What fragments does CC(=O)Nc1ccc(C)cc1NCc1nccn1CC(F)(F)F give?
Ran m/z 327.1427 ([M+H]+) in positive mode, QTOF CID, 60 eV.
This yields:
91.054 <15> C7H7+, 93.058 <29>, 106.065 <6> C7H8N+, 108.081 <59> C7H10N+, 113.051 <5> C5H6FN2+, 122.084 <10> C7H10N2+, 131.042 <8> C5H5F2N2+, 135.092 <38> C8H11N2+, 143.042 <4> C6H5F2N2+, 151.048 <26> C5H6F3N2+, 159.092 <17>, 163.048 <100> C6H6F3N2+
Ion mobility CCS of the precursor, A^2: 167.7
